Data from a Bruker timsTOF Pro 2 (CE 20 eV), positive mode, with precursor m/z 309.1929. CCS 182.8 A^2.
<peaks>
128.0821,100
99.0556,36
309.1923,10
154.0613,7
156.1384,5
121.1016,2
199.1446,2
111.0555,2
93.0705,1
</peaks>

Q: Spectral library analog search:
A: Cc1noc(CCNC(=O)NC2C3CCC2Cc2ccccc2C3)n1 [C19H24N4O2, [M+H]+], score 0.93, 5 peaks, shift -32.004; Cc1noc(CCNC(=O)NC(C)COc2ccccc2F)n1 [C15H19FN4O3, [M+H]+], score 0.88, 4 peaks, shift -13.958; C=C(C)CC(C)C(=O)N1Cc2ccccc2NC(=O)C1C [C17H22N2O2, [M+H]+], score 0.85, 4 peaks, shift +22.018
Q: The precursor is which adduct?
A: [M+H]+
Q: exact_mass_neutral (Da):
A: 308.1848
Q: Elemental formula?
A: C15H24N4O3
Q: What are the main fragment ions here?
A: 156.1384 C9H18NO+, 154.0613 C6H8N3O2+, 128.0821 C5H10N3O+, 99.0556 C4H7N2O+
Q: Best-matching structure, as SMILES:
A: Cc1noc(CCNC(=O)NC2CC3(COC(C)(C)C3)C2)n1
